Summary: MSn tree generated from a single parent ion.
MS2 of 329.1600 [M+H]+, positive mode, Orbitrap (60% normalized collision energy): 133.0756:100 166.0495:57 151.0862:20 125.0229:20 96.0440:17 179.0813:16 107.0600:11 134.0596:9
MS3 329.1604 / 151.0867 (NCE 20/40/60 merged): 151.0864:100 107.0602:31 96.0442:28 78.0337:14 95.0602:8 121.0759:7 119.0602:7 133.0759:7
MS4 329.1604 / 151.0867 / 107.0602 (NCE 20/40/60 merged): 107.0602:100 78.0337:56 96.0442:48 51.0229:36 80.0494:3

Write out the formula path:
C17H21N4O3+, minus C9H10N2O2 gives C8H11N2O+, minus C2H4O gives C6H7N2+
FORMULA	C17H20N4O3
SMILES	COc1cc(=O)n(C)cc1C(=O)N(C)C1CN(c2ccccn2)C1
